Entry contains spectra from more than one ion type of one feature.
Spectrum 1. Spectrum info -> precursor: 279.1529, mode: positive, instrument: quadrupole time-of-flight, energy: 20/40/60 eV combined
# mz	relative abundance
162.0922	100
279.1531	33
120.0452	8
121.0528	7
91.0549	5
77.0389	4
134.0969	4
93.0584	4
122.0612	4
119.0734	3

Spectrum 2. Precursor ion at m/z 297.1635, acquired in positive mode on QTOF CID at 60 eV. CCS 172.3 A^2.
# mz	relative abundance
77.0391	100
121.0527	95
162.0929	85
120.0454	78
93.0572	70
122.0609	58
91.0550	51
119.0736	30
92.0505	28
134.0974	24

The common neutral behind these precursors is 296.1562 from 279.1529 as [M+H-H2O]+, 296.1562 from 297.1635 as [M+H]+.
FORMULA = C15H24N2O2S
FRAGMENTS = from the [M+H-H2O]+ precursor, 162.0922 C10H12NO+; 121.0528 C7H7NO+; 120.0452 C7H6NO+; 91.0549 C7H7+; 77.0389 C6H5+
SMILES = CSC(CO)C(C)NC(=O)c1cc(C)n(C2CC2)c1C
